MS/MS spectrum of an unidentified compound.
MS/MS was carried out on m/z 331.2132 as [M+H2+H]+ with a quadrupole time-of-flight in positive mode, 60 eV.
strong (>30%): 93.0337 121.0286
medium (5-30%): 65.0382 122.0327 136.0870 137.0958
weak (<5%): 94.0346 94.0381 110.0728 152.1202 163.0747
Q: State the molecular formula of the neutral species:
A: C18H24N4O2
Q: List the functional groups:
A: amide; benzene ring; piperidine
Q: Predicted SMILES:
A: CCCOc1ccc(C(=O)N2CCCC(c3nncn3C)C2)cc1
